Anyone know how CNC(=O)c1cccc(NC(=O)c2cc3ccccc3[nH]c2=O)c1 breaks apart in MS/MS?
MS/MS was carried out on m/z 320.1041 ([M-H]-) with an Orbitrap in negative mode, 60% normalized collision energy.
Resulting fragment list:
41.998(11) CNO-|92.050(12) C6H6N-|116.050(20) C8H6N-|118.029(4) C7H4NO-|144.045(100) C9H6NO-
